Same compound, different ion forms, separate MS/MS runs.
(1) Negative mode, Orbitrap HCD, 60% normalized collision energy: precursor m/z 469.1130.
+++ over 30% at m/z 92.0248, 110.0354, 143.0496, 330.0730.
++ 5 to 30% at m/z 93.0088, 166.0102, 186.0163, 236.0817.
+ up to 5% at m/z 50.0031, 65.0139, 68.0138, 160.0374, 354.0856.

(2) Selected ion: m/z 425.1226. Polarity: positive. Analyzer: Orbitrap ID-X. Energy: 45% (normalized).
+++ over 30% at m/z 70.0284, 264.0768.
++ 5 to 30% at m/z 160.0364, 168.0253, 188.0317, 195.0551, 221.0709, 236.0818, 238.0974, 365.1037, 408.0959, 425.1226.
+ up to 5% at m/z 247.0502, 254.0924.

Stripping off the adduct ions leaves 424.1148 from 469.1130 as [M+HCOO]-; 424.1153 from 425.1226 as [M+H]+.
Identify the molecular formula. C22H15F3N4O2. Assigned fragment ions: from the [M+HCOO]- precursor, 166.0102 C8H2F2NO-; 143.0496 C10H7O-; 110.0354 C4H4N3O-; 93.0088 C4HN2O-; 92.0248 C4H2N3-. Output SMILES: Nc1nccc(Oc2ccc3c(C(=O)Nc4cccc(C(F)(F)F)c4)cccc3c2)n1.
